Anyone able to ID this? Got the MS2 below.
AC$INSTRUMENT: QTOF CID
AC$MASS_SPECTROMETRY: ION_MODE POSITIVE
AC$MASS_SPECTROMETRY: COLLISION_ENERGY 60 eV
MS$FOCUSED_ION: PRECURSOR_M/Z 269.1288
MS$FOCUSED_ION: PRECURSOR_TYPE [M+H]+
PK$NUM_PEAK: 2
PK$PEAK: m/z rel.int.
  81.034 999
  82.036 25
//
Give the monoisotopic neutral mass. 268.1212
Parent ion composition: C16H17N2O2+
Main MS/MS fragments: 81.034 C5H5O+
Ion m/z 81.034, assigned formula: C5H5O+
Seeing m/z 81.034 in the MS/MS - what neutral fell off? C11H12N2O
What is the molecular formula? C16H16N2O2
Calc. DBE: 10
Which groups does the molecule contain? amide; nitrile; benzene ring; furan
Identify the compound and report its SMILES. CN(Cc1ccco1)C(=O)CCc1ccc(C#N)cc1
Identity: 3-(4-cyanophenyl)-N-[(furan-2-yl)methyl]-N-methylpropanamide
